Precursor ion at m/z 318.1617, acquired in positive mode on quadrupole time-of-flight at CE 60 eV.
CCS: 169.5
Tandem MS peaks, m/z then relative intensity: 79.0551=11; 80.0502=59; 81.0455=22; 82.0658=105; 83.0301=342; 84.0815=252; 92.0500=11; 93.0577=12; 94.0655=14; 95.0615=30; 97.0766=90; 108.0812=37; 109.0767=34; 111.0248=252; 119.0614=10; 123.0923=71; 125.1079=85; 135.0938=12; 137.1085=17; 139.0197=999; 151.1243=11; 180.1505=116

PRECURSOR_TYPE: [M+H]+. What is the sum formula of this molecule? C17H20FN3O2. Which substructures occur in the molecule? amide; phenol; benzene ring; piperidine; pyrazole; aryl fluoride. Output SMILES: CCn1cc(C2CCN(C(=O)c3ccc(F)cc3O)CC2)cn1.
